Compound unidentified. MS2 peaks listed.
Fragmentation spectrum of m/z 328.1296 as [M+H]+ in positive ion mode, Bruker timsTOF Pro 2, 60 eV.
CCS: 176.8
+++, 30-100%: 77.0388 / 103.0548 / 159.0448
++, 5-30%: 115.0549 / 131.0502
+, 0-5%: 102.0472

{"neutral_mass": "327.1219", "precursor_ion": "C17H18N3O4+", "fragments": "159.0448 C10H7O2+, 131.0502 C9H7O+, 115.0549 C9H7+, 103.0548 C8H7+, 77.0388 C6H5+", "diagnostic_ions": "77.0388 = phenyl", "formula": "C17H17N3O4", "rdbe": "11", "groups": "amide; benzene ring; morpholine; furan", "smiles": "Cc1nnc(C2COCCN2C(=O)c2oc3ccccc3c2C)o1", "name": "3-(5-methyl-1,3,4-oxadiazol-2-yl)-4-(3-methyl-1-benzofuran-2-carbonyl)morpholine"}
